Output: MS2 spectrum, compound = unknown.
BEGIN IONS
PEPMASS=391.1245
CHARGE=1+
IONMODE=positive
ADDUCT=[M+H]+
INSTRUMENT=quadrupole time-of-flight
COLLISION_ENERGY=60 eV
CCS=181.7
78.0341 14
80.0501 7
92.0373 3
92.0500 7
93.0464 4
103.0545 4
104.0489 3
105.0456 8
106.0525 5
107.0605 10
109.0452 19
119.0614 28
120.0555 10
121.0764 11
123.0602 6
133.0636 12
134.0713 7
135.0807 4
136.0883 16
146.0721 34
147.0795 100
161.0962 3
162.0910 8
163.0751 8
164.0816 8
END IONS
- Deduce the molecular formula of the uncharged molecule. C18H19FN4O3S
- SMILES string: Cc1nn(C)c2ncc(S(=O)(=O)N3CCOCC3c3cccc(F)c3)cc12
